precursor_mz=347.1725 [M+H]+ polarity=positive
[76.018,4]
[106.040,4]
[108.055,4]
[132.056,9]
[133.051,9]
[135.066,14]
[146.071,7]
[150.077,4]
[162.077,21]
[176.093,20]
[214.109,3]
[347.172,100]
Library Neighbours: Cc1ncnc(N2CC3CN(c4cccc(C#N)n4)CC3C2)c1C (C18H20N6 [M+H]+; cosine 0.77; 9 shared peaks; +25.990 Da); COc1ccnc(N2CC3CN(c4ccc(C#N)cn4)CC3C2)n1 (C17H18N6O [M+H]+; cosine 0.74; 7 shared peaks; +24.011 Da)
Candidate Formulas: C10H19F5N8 (-0.2 ppm), C12H25F3N4O2S (+0.6 ppm), C18H18N8 (-0.6 ppm), C16H30Cl2F2O (+3.0 ppm), C13H27FO9 (+3.8 ppm); 26 CHNOPSFCl formulas within 5 ppm
Formula: C18H18N8
Fragments: 176.093 C8H10N5+; 162.077 C7H8N5+; 135.066 C6H7N4+; 133.051 C6H5N4+; 132.056 C7H6N3+
Smiles: C12CN(c3ncccc3C#N)CC1CN(c1ncnc3c1ncn3C)C2
Instrument: Orbitrap ID-X, MSn scans merged into one pseudo-MS2
Collision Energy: stepped or merged NCE 20/40/60
